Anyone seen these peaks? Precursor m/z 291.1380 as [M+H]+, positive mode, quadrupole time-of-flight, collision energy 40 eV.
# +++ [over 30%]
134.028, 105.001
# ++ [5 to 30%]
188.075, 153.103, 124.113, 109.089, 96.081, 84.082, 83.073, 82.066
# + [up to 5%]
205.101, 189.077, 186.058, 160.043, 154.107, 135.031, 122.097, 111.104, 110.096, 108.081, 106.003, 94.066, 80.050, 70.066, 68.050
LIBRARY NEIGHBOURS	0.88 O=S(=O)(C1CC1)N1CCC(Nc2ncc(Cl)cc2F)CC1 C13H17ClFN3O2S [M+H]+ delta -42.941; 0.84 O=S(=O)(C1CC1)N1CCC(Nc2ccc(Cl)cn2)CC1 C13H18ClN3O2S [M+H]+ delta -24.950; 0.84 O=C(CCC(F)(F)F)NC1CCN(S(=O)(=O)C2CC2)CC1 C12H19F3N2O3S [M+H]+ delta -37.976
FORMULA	C12H22N2O4S
FRAGMENTS	134.028 C4H8NO2S+; 105.001 C3H5O2S+; 84.082 C5H10N+
SMILES	O(C)C(C)C(=O)NC1CCN(S(=O)(=O)C2CC2)CC1
